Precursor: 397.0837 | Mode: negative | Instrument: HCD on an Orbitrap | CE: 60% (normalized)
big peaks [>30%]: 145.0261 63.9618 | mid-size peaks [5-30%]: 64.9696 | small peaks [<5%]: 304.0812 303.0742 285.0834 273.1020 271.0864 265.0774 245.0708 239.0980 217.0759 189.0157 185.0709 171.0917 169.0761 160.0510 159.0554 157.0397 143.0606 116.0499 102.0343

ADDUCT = [M-H]-
PRECURSOR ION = C18H16F3N2O3S-
FORMULA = C18H17F3N2O3S
GROUPS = amide; aniline nitrogen; sulfonamide; benzene ring; trifluoromethyl
SMILES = O=C(Nc1ccc(N2CCCCS2(=O)=O)cc1)c1ccccc1C(F)(F)F
